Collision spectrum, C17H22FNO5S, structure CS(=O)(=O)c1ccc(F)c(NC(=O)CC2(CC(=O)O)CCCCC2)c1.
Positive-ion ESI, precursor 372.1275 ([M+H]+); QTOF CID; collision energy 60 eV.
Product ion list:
77.039   0.07
79.055   0.31
81.070   0.68
91.055   0.19
93.069   0.11
95.086   1.00
99.082   0.06
105.077   0.07
111.049   0.17
123.080   0.21
123.084   0.09
153.057   0.05
154.985   0.05
155.073   0.09
164.051   0.08
173.061   0.03
188.018   0.52
188.026   0.08
216.014   0.07
270.097   0.07
Ion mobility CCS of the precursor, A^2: 188.8
